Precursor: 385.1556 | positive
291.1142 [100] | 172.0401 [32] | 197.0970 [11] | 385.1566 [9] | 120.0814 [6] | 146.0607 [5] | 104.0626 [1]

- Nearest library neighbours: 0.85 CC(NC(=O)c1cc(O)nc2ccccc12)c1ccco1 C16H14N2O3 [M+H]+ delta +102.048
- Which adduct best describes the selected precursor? [M+H]+
- Formulas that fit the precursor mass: C24H20N2O3 (+2.4 ppm), C15H30FN2O2PS2 (+3.4 ppm), C10H23F3N4O8 (+4.0 ppm), C18H31Cl2FOS (+6.9 ppm); 113 CHNOPSFCl formulas within 10 ppm
- What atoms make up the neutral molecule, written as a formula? C24H20N2O3
- PRECURSOR_FORMULA: C24H21N2O3+
- Annotate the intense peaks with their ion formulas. 291.1142 C18H15N2O2+, 197.0970 C14H13O+, 172.0401 C10H6NO2+, 146.0607 C9H8NO+, 120.0814 C8H10N+
- Enter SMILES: O=C(NCc1ccc(COc2ccccc2)cc1)c1c[nH]c(=O)c2ccccc12
- Instrument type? Bruker timsTOF Pro 2
- Which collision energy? 20 eV
- CCS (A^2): 179.1
